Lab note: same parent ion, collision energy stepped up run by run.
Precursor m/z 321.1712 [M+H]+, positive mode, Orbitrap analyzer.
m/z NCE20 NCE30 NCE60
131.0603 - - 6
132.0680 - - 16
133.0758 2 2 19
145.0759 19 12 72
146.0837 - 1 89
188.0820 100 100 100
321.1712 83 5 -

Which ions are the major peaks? 188.0820 C10H10N3O+, 146.0837 C9H10N2+, 145.0759 C9H9N2+, 133.0758 C8H9N2+, 132.0680 C8H8N2+. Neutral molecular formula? C19H20N4O. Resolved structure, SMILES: Cc1nc2ccccn2c1CNC(=O)NCC1Cc2ccccc21.
